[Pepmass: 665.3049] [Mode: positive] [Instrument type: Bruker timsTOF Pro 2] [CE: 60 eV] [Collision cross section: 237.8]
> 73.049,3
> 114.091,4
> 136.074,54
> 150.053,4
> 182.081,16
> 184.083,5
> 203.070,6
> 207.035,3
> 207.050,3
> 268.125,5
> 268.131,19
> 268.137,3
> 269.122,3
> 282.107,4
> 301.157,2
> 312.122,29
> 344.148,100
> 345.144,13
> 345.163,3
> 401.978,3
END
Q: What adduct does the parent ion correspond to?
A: [2M+Na]+
Q: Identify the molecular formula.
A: C17H23NO5
Q: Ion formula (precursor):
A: C34H46N2NaO10+
Q: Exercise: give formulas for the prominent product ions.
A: 344.148 C17H23NNaO5+; 268.131 C15H19NNaO2+; 182.081 C9H12NO3+; 150.053 C6H9NNaO2+; 136.074 C6H11NNaO+; 114.091 C6H12NO+
Q: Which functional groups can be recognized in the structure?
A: carboxylic acid; amide; methoxy; benzene ring; pyrrolidine
Q: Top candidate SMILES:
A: COCC1(C(=O)O)CCCN1C(=O)CCc1ccccc1OC
Q: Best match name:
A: 2-(methoxymethyl)-1-[3-(2-methoxyphenyl)propanoyl]pyrrolidine-2-carboxylic acid
